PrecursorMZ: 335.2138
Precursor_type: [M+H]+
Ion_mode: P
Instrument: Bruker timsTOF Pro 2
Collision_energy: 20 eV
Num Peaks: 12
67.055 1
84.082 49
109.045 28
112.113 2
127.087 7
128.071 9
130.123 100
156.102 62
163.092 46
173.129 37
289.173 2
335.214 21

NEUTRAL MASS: 334.2057
FORMULA: C19H27FN2O2
SMILES: CCOC1CCN(C(=O)NC(c2ccc(F)cc2)C2CCC2)CC1
